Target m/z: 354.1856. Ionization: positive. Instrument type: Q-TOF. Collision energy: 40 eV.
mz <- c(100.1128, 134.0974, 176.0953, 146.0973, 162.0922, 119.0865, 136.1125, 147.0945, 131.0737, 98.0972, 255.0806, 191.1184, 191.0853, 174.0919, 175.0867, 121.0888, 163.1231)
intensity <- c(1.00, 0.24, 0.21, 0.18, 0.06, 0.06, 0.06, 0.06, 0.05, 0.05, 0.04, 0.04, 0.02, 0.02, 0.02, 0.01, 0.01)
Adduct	[M+H]+
Formula	C17H27N3O3S
Precursor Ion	C17H28N3O3S+
Smiles	c1(C)cc(C)c(NC(=O)CNS(=O)(=O)N2CCC(C)CC2)c(C)c1
